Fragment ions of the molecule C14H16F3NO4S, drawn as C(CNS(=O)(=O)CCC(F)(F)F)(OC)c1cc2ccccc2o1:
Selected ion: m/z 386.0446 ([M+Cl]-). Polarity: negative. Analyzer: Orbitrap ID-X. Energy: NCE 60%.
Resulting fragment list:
```
63.9618 / 100
64.9696 / 92
161.0599 / 57
158.0606 / 39
190.0862 / 37
```
